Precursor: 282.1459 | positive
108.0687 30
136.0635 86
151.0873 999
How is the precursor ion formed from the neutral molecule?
[M+H]+
Formula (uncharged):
C13H19N3O4
Write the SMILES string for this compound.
CC(C)c1cc(C(=O)N2CCOC(C(=O)O)C2)nn1C
Which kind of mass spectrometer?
Bruker timsTOF Pro 2
Which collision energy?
40 eV
CCS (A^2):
163.5
